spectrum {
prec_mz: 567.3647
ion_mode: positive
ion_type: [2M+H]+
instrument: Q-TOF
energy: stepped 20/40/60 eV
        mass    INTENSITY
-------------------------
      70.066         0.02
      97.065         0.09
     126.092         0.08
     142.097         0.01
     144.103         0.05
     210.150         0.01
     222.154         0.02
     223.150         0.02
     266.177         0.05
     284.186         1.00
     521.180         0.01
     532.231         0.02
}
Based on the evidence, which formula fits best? C15H25NO4
Determine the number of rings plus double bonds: 4
Please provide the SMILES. CC1OC(C)C(C(=O)N(CC(C)C(=O)O)C2CC2)C1C
